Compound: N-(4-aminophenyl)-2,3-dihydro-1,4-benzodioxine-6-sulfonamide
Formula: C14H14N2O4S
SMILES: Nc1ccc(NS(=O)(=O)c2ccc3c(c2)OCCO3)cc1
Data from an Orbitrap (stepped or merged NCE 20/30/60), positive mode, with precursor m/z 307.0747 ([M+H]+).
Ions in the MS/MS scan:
mz,intensity,formula
80.049,8,
81.057,3,
91.054,8,C7H7+
107.060,100,C6H7N2+
108.068,49,C6H8N2+
307.075,56,C14H15N2O4S+
